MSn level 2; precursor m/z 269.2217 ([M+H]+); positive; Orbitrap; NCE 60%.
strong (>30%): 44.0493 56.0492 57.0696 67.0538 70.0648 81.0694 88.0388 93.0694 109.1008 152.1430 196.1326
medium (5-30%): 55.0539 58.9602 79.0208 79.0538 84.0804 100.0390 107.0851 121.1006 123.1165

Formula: C15H28N2O2
Smiles: CC(C)(C)OC(=O)N1CCC2(CCCCC2N)CC1
